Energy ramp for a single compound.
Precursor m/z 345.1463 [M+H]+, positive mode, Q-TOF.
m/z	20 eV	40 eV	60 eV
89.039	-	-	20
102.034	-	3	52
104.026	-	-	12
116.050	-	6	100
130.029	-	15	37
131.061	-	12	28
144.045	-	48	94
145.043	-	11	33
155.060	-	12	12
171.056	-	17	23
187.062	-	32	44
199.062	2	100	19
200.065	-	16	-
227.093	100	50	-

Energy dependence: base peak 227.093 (C12H11N4O+) at low CE -> 116.050 (C8H6N+) at high CE.
For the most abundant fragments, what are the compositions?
227.093 C12H11N4O+, 199.062 C10H7N4O+, 187.062 C9H7N4O+, 131.061 C8H7N2+, 116.050 C8H6N+, 102.034 C7H4N+, 89.039 C7H5+
What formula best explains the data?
C19H16N6O
What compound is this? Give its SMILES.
CCn1c(=O)c2ccccc2n2c(CNc3ccc(C#N)cc3)nnc12
